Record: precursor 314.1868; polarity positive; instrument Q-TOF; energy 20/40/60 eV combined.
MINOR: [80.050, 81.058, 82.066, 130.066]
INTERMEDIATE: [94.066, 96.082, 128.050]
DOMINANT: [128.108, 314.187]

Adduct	[M+H]+
Formula	C18H23N3O2
Name	N-{[(2S,4S)-4-methoxy-1-methylpyrrolidin-2-yl]methyl}-N-methylisoquinoline-1-carboxamide
Smiles	COC1CC(CN(C)C(=O)c2nccc3ccccc23)N(C)C1
